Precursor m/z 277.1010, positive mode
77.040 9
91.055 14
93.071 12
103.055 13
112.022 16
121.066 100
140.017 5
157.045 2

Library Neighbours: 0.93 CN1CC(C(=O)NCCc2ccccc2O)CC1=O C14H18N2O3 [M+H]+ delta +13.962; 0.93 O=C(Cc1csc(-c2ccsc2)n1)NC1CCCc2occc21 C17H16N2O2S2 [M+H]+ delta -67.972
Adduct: [M+H]+
Candidate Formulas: C9H19F2O5P (-0.3 ppm), C22H12 (-0.6 ppm), C14H16N2O2S (+1.7 ppm), C14H13FN2O3 (+9.8 ppm); 36 CHNOPSFCl formulas within 10 ppm
Formula: C14H16N2O2S
Fragments: 121.066 C8H9O+, 112.022 C5H6NS+, 91.055 C7H7+
Name: 2-(2-methyl-1,3-thiazol-4-yl)-N-(4,5,6,7-tetrahydro-1-benzofuran-4-yl)acetamide
Smiles: Cc1nc(CC(=O)NC2CCCc3occc32)cs1
Instrument: Bruker timsTOF Pro 2
Collision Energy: 40 eV
Ccs: 167.7
